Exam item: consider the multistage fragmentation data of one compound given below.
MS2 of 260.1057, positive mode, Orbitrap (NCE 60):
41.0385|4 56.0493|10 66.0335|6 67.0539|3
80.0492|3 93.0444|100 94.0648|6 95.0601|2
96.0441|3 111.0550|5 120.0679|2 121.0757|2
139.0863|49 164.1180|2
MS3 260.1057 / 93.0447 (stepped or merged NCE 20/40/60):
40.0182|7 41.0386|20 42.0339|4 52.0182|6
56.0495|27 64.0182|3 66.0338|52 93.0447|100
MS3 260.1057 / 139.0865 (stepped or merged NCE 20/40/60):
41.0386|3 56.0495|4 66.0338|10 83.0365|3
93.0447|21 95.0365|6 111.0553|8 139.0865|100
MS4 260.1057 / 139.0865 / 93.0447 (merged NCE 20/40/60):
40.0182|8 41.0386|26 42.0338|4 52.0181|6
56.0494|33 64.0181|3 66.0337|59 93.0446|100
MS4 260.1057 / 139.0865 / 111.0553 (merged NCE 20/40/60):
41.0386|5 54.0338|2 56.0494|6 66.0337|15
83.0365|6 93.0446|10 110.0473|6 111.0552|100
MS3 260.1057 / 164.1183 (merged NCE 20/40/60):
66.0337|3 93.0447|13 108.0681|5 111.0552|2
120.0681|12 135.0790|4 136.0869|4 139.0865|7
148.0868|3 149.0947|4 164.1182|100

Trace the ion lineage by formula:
C10H18N3O3S+, minus C5H13NO3S gives C5H5N2+
C10H18N3O3S+, minus C3H7NO2S gives C7H11N2O+, minus C2H6O gives C5H5N2+
C10H18N3O3S+, minus C3H7NO2S gives C7H11N2O+, minus C2H4 gives C5H7N2O+
The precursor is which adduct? [M+H]+
Based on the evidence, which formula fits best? C10H17N3O3S
Structure, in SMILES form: C(COC)Nc1ccnc(S(=O)(=O)NCC)c1
